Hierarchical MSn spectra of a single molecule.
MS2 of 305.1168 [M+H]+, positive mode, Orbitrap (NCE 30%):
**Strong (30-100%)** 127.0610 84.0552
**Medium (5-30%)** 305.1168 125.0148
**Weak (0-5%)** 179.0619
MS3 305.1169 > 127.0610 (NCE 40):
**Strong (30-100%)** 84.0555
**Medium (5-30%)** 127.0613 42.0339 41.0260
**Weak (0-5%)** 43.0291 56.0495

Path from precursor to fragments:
C15H18ClN4O+ -(C11H11Cl)-> C4H7N4O+
Empirical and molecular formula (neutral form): C15H17ClN4O. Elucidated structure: Cn1nncc1C(=O)NC(c1ccc(Cl)cc1)C1CCC1.
